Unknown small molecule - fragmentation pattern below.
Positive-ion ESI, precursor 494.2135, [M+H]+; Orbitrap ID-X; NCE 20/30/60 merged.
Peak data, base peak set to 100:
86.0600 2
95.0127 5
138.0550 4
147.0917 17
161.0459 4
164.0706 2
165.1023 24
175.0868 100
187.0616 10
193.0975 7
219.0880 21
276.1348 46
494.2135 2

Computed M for [M+H]+: 494.2135 - 1.0073 = 493.2062
Filtering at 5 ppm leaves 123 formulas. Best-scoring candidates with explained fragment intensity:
C19H27F4N7O4 +0.3 ppm, 100%
C20H31F3N5O4P -0.7 ppm, 100%
C24H30ClF2N5O2 +1.2 ppm, 100%
C24H35N3O4S2 -1.4 ppm, 100%
C24H27N7O5 -2.3 ppm, 100%
Equal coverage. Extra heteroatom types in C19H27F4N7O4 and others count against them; C24H27N7O5 stands (-2.3 ppm, RDBE 15).
Assign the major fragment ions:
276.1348 C14H18N3O3+, loss of C10H10N4O2
219.0880 C10H11N4O2+, loss of C14H17N3O3
175.0868 C10H11N2O+, loss of C14H17N5O4
165.1023 C9H13N2O+, loss of C15H15N5O4
147.0917 C9H11N2+, loss of C15H17N5O5
Substructures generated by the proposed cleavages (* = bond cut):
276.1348 *N1CCCc2cc(CN3CCOCC3=O)c(C=O)nc21
219.0880 *C(=O)Nc1cc(NCCOC)c(C#N)cn1
175.0868 *Cc1cc2c(nc1C=O)N(*)CCC2
Identified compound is FGFR4-IN-1; C24H27N7O5; C(c1cc2c(nc1C=O)N(C(=O)Nc1cc(NCCOC)c(C#N)cn1)CCC2)N1CCOCC1=O
